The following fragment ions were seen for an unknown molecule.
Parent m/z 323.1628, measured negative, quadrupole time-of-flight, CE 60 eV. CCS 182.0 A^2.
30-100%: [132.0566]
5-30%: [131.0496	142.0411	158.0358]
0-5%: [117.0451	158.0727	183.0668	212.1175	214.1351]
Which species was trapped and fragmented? [M-H]-
Elemental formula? C17H20N6O
What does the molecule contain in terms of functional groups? amide, benzene ring, imidazole
Which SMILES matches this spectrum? O=C(Cn1ccnn1)Nc1nc2ccccc2n1C1CCCCC1
